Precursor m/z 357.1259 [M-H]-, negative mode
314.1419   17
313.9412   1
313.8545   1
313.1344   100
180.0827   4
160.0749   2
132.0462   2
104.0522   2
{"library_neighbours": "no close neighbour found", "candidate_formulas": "C19H19FN2O4 (+0.8 ppm), C13H25Cl2FN4O2 (-1.9 ppm), C14H19F5N2O3 (+4.4 ppm), C12H24FN2O7P (+7.4 ppm), C15H23FN4OS2 (+9.6 ppm); 91 CHNOPSFCl formulas within 10 ppm", "formula": "C19H19FN2O4", "precursor_ion": "C19H18FN2O4-", "neutral_losses": "CO2 (carbon dioxide) to 313.1344", "rdbe": "11", "groups": "carboxylic acid, amide, aniline nitrogen, benzene ring, morpholine, aryl fluoride", "smiles": "c1ccccc1C(NC(=O)c1ccc(N2CCOCC2)c(F)c1)C(=O)O", "name": "(2R)-2-{[3-fluoro-4-(morpholin-4-yl)phenyl]formamido}-2-phenylacetic acid", "instrument": "Bruker timsTOF Pro 2", "collision_energy": "20 eV", "ccs": "197.0"}
